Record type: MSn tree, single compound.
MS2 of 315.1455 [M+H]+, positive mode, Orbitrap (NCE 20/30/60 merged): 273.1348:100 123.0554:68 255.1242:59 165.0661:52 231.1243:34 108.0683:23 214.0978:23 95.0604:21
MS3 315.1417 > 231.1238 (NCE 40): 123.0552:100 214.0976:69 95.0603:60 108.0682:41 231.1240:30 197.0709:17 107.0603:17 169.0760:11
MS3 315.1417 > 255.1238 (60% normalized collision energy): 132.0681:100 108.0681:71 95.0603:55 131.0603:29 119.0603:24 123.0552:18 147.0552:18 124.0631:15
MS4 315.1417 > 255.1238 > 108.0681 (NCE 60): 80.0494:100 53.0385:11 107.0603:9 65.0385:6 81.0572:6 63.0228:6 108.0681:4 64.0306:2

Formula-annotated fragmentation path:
C16H19N4O3+ -(C4H4O2)-> C12H15N4O+
C16H19N4O3+ -(C2H4O2)-> C14H15N4O+ -(C8H7N2O)-> C6H8N2+
Q: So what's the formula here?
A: C16H18N4O3
Q: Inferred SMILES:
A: CC(=O)Nc1ccc(Oc2ccc(NC(C)=O)c(N)c2)cc1N
